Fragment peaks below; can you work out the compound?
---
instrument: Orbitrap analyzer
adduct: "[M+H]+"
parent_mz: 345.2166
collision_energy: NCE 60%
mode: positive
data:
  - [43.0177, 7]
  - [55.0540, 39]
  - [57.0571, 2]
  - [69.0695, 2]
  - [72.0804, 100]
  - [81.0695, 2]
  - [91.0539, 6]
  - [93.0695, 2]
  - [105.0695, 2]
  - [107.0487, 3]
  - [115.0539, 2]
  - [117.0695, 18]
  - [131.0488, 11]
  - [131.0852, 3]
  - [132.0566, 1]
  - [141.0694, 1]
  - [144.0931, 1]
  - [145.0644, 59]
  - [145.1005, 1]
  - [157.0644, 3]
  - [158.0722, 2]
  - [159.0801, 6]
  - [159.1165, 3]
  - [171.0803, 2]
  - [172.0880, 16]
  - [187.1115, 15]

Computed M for [M+H]+: 345.2166 - 1.0073 = 344.2093
5 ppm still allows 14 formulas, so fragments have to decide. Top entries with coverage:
C14H29N6O2P +1.1 ppm, 68%
C20H28N2O3 -1.9 ppm, 100%
C13H25FN8O2 +2.5 ppm, 68%
Fragment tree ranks C20H28N2O3 first (-1.9 ppm, RDBE 8).
Annotated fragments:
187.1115 C13H15O+, loss of C7H14N2O2
172.0880 C12H12O+, loss of C8H17N2O2
145.0644 C10H9O+, loss of C10H20N2O2
131.0488 C9H7O+, loss of C11H22N2O2
117.0695 C9H9+, loss of C11H20N2O3
72.0804 C4H10N+, loss of C16H19NO3
55.0540 C4H7+, loss of C16H22N2O3
Best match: Cc1c(C(NC(=O)NC2CCC(O)CC2)C(C)C)oc2ccccc12 [C20H28N2O3]
